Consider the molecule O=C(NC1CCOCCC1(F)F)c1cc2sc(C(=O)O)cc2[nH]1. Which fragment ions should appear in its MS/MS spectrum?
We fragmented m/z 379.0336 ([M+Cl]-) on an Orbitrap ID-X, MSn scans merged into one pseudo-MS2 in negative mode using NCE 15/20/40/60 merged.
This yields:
{"masses": [41.998, 88.019, 110.061, 122.007, 147.002, 147.986, 165.997, 186.038, 229.044, 241.044, 259.055, 273.034, 299.067, 303.045, 323.051, 343.057], "heights": [13, 4, 3, 59, 3, 11, 5, 8, 32, 4, 12, 3, 7, 10, 31, 100], "annotation": ["CNO-", "", "C6H8NO-", "C6H4NS-", "", "C7H2NOS-", "C7H4NO2S-", "", "C12H9N2OS-", "", "C13H11N2O2S-", "C13H9N2O3S-", "C13H13F2N2O2S-", "C14H11N2O4S-", "C14H12FN2O4S-", "C14H13F2N2O4S-"]}
